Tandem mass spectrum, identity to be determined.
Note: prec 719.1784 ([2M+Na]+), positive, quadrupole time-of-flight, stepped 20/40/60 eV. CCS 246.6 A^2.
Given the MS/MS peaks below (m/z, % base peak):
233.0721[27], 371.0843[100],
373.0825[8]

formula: C17H17FN2O3S
smiles: O=C(c1cccs1)N1CCCN(C(=O)c2c(O)cccc2F)CC1
